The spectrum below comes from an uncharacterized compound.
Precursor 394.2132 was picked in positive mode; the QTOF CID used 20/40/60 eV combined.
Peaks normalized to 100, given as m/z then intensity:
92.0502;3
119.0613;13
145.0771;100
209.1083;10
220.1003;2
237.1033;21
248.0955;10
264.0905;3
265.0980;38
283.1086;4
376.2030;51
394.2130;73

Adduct [M+H]+ -> M = 394.2132 - 1.0073 = 393.2059 Da
62 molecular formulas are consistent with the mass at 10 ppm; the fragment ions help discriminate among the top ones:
C23H27N3O3 +1.7 ppm, 100%
C21H32NO4P -2.5 ppm, 100%
C19H31F3NO2P +3.7 ppm, 100%
Tie-break: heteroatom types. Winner C23H27N3O3 (+1.7 ppm, RDBE 12); runner-up C21H32NO4P needs more element kinds.
Fragments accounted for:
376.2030 C23H26N3O2+, loss of water (H2O)
265.0980 C16H13N2O2+, loss of C7H15NO
237.1033 C15H13N2O+, loss of C8H15NO2
145.0771 C9H9N2+, loss of C14H19NO3
119.0613 C7H7N2+, loss of C16H21NO3
Matched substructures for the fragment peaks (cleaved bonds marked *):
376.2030 *C(C)(C)C1CCCN1C(=O)c1cccc(OCc2cn3cc(C)ccc3n2)c1
265.0980 *C(=O)c1cccc(OCc2cn3cc(C)ccc3n2)c1
237.1033 *c1cccc(OCc2cn3cc(C)ccc3n2)c1
145.0771 *Cc1cn2cc(C)ccc2n1
Solution: 2-{1-[3-({6-methylimidazo[1,2-a]pyridin-2-yl}methoxy)benzoyl]pyrrolidin-2-yl}propan-2-ol (C23H27N3O3), SMILES Cc1ccc2nc(COc3cccc(C(=O)N4CCCC4C(C)(C)O)c3)cn2c1.
